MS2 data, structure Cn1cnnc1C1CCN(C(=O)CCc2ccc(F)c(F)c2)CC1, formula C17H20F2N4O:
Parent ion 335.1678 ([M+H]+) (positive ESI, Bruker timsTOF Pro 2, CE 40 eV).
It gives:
82.066 : 10, 84.056 : 6, 109.076 : 2, 127.036 : 8, 141.051 : 14,
150.103 : 14, 165.114 : 10, 167.130 : 100, 234.109 : 3, 317.158 : 3
